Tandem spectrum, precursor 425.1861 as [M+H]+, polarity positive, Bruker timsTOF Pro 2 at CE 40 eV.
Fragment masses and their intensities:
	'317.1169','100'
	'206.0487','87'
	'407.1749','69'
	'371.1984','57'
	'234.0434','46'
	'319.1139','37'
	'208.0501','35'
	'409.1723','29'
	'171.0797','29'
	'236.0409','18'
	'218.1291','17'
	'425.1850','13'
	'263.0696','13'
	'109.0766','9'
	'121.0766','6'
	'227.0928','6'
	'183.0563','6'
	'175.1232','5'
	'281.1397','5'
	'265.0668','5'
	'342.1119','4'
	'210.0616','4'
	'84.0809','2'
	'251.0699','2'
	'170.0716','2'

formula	C22H25ClN6O
smiles	Cc1cccc(NCC2CCCN2C(=O)c2nc(-n3nc(C)cc3C)ccc2Cl)n1
